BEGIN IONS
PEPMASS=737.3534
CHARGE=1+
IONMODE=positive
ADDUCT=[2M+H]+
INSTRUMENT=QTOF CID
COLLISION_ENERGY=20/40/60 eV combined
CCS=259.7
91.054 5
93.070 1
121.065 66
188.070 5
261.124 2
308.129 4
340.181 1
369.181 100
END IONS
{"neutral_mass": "368.1736", "formula": "C21H24N2O4", "smiles": "COc1ccccc1CN(CCO)C(=O)c1ccc2c(c1)NC(=O)C2(C)C"}
